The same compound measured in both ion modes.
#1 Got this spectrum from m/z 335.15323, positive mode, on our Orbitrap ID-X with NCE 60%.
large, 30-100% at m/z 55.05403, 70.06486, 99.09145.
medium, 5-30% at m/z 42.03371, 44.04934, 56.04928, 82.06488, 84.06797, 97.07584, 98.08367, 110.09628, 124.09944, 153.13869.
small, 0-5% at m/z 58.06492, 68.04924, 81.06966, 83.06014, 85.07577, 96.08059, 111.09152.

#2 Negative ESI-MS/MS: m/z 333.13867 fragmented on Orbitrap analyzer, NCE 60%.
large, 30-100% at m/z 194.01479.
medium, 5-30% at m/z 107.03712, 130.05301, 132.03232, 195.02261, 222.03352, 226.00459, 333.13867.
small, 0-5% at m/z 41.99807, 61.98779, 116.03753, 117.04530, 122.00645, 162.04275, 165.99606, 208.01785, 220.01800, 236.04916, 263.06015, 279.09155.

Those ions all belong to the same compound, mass 334.1460 from 335.15323 as [M+H]+, 334.1459 from 333.13867 as [M-H]-.
FORMULA	C16H22N4O2S
FRAGMENTS	from the [M-H]- precursor, 236.04916 C10H10N3O2S-; 222.03352 C9H8N3O2S-; 195.02261 C8H7N2O2S-; 194.01479 C8H6N2O2S-; 130.05301 C8H6N2-
SMILES	O=S1(=O)N=C(CN2CCN(CC3CC3)CC2)Nc2ccccc21
